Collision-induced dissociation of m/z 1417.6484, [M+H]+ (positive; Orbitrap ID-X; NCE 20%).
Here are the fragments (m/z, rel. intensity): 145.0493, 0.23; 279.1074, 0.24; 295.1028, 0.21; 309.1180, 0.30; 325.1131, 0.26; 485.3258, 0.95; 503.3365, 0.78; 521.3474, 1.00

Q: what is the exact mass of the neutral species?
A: 1416.6409
Q: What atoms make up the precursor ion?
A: C64H105O34+
Q: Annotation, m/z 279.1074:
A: C11H19O8+
Q: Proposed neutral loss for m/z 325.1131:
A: C52H84O24
Q: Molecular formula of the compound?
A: C64H104O34
Q: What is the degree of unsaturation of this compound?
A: 13
Q: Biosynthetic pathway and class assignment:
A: Terpenoids > Triterpenoids
Q: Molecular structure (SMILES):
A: CC1OC(OC2C(OC(=O)C34CCC(C)(C)CC3C3=CCC5C6(C)CC(O)C(OC7OC(COC8OC(COC9OC(CO)C(O)C(O)C9O)C(O)C(O)C8O)C(O)C(O)C7O)C(CO)(CO)C6CCC5(C)C3(C)CC4O)OCC(O)C2O)C(O)C(O)C1OC1OCC(O)C(O)C1O
Q: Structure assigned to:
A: Deapi-platycoside E
